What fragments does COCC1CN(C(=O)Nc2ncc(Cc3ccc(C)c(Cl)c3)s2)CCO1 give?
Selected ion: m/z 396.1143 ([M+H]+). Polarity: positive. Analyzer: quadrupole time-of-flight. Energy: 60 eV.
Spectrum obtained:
74.0605 10 C3H8NO+
77.0389 6 C6H5+
85.9699 21
98.0604 8 C5H8NO+
100.0761 12 C5H10NO+
102.0554 6 C4H8NO2+
103.0547 20 C8H7+
132.1026 7 C6H14NO2+
138.9962 16 C5H3N2OS+
139.0315 100 C8H8Cl+
161.0424 13
163.0322 6
195.0041 7
265.0204 67 C12H10ClN2OS+
Collision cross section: 195.6
